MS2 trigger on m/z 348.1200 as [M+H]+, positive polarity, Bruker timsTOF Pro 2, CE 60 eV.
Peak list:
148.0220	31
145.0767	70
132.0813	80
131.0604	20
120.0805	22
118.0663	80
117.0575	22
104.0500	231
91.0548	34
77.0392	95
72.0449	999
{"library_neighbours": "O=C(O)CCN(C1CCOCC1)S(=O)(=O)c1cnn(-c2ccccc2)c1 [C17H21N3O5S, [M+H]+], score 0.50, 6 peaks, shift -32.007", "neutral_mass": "347.1115", "formula": "C14H19F2N3O3S", "groups": "sulfone, aniline nitrogen, urea, benzene ring, piperazine", "smiles": "CN(C)C(=O)N1CCN(c2ccccc2S(=O)(=O)C(F)F)CC1"}
